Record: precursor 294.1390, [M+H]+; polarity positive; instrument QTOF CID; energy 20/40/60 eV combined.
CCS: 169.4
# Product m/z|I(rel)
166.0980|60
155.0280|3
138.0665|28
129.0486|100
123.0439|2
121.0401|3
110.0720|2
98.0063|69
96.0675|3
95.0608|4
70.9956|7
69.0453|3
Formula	C13H19N5OS
Precursor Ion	C13H20N5OS+
Smiles	CCn1nc(C)c(NC(=O)N(C)Cc2cscn2)c1C
